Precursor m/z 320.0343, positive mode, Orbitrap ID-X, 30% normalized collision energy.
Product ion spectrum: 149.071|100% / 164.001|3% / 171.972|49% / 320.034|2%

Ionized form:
[M+H]+
What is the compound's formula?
C15H11Cl2N3O
Determine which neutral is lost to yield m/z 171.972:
C8H8N2O
Structure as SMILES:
Cc1cc(C)n(N=Cc2c(Cl)cccc2Cl)c(=O)c1C#N
